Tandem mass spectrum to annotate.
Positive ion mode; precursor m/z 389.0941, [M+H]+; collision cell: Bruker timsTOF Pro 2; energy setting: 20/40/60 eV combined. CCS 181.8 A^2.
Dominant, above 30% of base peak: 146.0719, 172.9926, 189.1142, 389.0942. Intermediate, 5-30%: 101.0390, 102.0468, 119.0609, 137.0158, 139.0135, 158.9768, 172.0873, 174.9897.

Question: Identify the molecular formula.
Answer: C19H18Cl2N4O
Question: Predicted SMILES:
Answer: N#Cc1ccnc(N2CCN(C(=O)CCc3cccc(Cl)c3Cl)CC2)c1
Question: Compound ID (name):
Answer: 2-{4-[3-(2,3-dichlorophenyl)propanoyl]piperazin-1-yl}pyridine-4-carbonitrile
